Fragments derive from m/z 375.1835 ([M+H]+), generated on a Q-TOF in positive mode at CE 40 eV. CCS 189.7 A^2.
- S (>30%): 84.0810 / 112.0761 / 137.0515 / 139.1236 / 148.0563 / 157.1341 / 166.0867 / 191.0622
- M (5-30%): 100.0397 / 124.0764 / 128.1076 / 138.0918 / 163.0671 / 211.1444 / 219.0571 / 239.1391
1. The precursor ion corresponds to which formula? C19H24FN4O3+
2. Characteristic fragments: 84.0810 = tetrahydropyridinium (piperidine type)
3. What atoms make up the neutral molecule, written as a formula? C19H23FN4O3
4. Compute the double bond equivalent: 10
5. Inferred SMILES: CCNC(=O)C1CCCN(C(=O)CCc2nc(-c3ccc(F)cc3)no2)C1
